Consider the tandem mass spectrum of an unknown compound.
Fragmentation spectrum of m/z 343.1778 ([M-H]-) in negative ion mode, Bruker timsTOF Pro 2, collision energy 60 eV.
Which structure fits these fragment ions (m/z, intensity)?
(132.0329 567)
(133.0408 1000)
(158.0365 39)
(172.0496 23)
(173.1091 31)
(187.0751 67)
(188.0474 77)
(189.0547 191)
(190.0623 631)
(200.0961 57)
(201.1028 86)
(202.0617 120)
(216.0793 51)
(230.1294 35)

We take [M-H]-, so the intact neutral weighs 343.1778 + 1.0073 = 344.1851 Da.
Mass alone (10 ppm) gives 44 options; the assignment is C18H24N4O3, error +0.7 ppm, RDBE 9.
Main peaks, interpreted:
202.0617 C10H8N3O2-, loss of C8H15NO
201.1028 C12H13N2O-, loss of C6H10N2O2
190.0623 C9H8N3O2-, loss of C9H15NO
133.0408 C7H5N2O-, loss of C11H18N2O2
132.0329 C7H4N2O-, loss of C11H19N2O2
Observed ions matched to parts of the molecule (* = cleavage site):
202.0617 *CN(C)C(=O)c1ccc2c(c1)[nH]c(=O)n2*
201.1028 *c1ccc2c(c1)[nH]c(=O)n2C1CCCC1
190.0623 *N(C)C(=O)c1ccc2c(c1)[nH]c(=O)n2*
133.0408 *c1ccc2c(c1)[nH]c(=O)n2*
Annotation: CNC(=O)CCN(C)C(=O)c1ccc2c(c1)[nH]c(=O)n2C1CCCC1, C18H24N4O3
